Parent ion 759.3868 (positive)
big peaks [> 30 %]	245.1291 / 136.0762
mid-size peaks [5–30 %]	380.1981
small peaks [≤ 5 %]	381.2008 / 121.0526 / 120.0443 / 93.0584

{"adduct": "[2M+H]+", "neutral_mass": "379.1896", "formula": "C22H25N3O3", "fragments": "380.1981 C22H26N3O3+, 245.1291 C14H17N2O2+, 136.0762 C8H10NO+, 120.0443 C7H6NO+", "name": "1-(2-methoxyphenyl)-4-(4-phenylpiperazine-1-carbonyl)pyrrolidin-2-one", "smiles": "COc1ccccc1N1CC(C(=O)N2CCN(c3ccccc3)CC2)CC1=O", "instrument": "Bruker timsTOF Pro 2", "collision_energy": "60 eV", "ccs": "277.8"}
